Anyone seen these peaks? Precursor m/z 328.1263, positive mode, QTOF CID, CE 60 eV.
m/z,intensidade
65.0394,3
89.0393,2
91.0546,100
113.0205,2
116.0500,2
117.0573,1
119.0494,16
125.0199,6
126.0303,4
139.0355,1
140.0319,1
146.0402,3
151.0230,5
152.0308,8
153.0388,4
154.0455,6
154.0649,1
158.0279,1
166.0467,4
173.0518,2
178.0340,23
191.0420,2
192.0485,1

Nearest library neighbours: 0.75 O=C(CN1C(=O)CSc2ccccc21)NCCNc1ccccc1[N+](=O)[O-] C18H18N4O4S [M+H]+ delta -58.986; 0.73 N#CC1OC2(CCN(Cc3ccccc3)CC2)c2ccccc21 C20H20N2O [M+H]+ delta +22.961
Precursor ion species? [M+H]+
Candidate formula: C18H15F2N3O
Which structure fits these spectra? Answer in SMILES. O=C(Nc1cc(C)n(-c2ccc(F)cc2F)n1)c1ccccc1C
